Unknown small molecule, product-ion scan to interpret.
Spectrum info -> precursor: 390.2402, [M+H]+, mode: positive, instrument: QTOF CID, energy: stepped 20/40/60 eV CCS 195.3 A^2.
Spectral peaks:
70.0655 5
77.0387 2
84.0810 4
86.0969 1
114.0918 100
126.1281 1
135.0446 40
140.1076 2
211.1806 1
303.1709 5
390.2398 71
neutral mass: 389.2315
precursor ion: C21H32N3O4+
fragments: 303.1709 C17H23N2O3+, 135.0446 C8H7O2+, 114.0918 C6H12NO+, 84.0810 C5H10N+, 70.0655 C4H8N+
neutral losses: C4H9NO (morpholine) to 303.1709
diagnostic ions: 135.0446 = methylenedioxybenzyl or methoxybenzoyl
formula: C21H31N3O4
rdbe: 8
groups: amide, tertiary amine, benzene ring, morpholine
smiles: O1COc2cc(CNC(=O)CN(CCN3CCOCC3)C3CCCC3)ccc21
